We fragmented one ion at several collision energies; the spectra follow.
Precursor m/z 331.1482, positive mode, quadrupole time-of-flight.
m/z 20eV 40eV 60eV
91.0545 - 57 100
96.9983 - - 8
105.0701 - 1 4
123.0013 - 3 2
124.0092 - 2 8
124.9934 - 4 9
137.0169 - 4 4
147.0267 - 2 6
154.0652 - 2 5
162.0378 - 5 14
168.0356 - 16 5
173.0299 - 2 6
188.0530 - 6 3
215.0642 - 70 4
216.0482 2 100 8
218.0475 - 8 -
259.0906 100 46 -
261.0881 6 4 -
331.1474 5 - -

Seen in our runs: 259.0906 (C14H15N2OS+) tops the low-energy scan, 91.0545 (C7H7+) tops the high-energy scan.
Adduct	[M+H]+
Fragments	259.0906 C14H15N2OS+, 216.0482 C12H10NOS+, 215.0642 C12H11N2S+, 168.0356 C7H8N2OS+, 91.0545 C7H7+
Formula	C18H22N2O2S
Smiles	O=C(c1csc(CCc2ccccc2)n1)N1CCOCC1(C)C
Name	3,3-dimethyl-4-[2-(2-phenylethyl)-1,3-thiazole-4-carbonyl]morpholine
